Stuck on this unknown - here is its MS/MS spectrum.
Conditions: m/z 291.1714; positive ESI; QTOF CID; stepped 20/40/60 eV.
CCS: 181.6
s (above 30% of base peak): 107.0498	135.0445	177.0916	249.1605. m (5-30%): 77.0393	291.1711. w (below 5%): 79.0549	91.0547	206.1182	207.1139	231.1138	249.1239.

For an [M+H]+ ion, the uncharged species has mass 291.1714 - 1.0073 = 290.1641 Da.
Candidate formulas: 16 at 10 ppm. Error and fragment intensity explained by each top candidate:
C16H22N2O3 +3.7 ppm, 95%
C10H23N6O2P +7.3 ppm, 70%
C9H19FN8O2 +9.0 ppm, 62%
Preferred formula C16H22N2O3 -- +3.7 ppm, RDBE 7, strongest fragment support.
With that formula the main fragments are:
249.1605 C14H21N2O2+, loss of C2H2O
249.1239 C13H17N2O3+, loss of propene (C3H6)
231.1138 C13H15N2O2+, loss of C3H8O
207.1139 C11H15N2O2+, loss of C5H8O
206.1182 C12H16NO2+, loss of C4H7NO
177.0916 C11H13O2+, loss of C5H10N2O
135.0445 C8H7O2+, loss of C8H16N2O
107.0498 C7H7O+, loss of C9H16N2O2
77.0393 C6H5+, loss of C10H18N2O3; phenyl
Suggested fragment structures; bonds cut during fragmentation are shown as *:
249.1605 *CN(CCN*)Cc1ccc(C(=O)OC(C)C)cc1
249.1239 *OC(=O)c1ccc(CN2CCNC(=O)CC2)cc1
231.1138 *C(=O)c1ccc(CN2CCNC(=O)CC2)cc1
177.0916 *Cc1ccc(C(=O)OC(C)C)cc1
Spectrum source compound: C1(=O)CCN(Cc2ccc(C(=O)OC(C)C)cc2)CCN1, C16H22N2O3.
